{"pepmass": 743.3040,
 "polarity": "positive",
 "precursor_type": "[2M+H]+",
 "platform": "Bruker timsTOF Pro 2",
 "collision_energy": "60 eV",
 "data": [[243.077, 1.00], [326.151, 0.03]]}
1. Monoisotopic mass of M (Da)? 371.1481
2. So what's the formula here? C19H21N3O5
3. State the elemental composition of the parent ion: C38H43N6O10+
4. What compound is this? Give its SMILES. C1CCCC(C(=O)O)N1C(=O)c1cccc(NC(=O)c2oc(C)nc2C)c1
